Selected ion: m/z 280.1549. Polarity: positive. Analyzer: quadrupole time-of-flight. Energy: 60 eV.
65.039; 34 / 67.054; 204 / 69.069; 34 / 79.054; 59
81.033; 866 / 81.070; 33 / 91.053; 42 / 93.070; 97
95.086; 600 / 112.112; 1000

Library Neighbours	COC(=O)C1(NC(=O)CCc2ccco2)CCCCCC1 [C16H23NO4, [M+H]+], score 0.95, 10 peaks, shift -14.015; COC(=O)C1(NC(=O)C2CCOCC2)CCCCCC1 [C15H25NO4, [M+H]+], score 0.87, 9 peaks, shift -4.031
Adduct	[M+H]+
Formula	C15H21NO4
Smiles	O=C(CCc1ccco1)NC1(C(=O)O)CCCCCC1
